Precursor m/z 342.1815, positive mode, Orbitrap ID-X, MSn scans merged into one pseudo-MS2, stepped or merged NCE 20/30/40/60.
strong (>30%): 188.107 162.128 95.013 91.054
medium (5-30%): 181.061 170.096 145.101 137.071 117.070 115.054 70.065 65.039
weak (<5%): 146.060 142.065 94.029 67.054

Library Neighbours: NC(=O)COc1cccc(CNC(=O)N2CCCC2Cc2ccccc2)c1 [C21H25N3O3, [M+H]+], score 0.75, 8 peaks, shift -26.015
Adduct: [M+H]+
Formula: C19H23N3O3
Fragments: 188.107 C12H14NO+, 162.128 C11H16N+, 91.054 C7H7+
Diagnostic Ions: 91.054 = benzyl/tropylium; 70.065 = pyrrolinium (proline/pyrrolidine immonium)
Rdbe: 10
Smiles: O=C(NCCNC(=O)N1CCCC1Cc1ccccc1)c1ccco1
